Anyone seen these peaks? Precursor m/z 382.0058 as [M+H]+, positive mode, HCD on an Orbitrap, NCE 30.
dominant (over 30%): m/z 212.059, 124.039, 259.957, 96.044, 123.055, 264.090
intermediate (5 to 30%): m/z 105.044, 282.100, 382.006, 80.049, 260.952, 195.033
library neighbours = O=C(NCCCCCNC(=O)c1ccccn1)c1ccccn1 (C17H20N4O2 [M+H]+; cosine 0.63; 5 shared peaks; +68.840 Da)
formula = C14H12IN3O2
smiles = COc1ccc(C=NNC(=O)c2ccccn2)cc1I
